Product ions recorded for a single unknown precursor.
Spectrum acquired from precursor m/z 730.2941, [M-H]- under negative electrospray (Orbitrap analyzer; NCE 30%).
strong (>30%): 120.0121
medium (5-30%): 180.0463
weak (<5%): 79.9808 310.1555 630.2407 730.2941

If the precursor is [M-H]-, then M = 730.2941 + 1.0073 = 731.3014 Da.
formula_candidates=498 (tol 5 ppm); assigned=C35H46FN5O9S; error=+1.8 ppm; rdbe=15
Key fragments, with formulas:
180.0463 C9H7FNO2-, loss of C26H38N4O7S
120.0121 C3H6NO2S-, loss of C32H39FN4O7
Structural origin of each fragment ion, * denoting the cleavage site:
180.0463 *OC(=O)N1Cc2cccc(F)c2C1
120.0121 *NS(=O)(=O)C1CC1
On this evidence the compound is Danoprevir (C35H46FN5O9S), SMILES CC(C)(C)OC(=O)NC1CCCCCC=CC2CC2(C(=O)NS(=O)(=O)C2CC2)NC(=O)C2CC(OC(=O)N3Cc4cccc(F)c4C3)CN2C1=O.
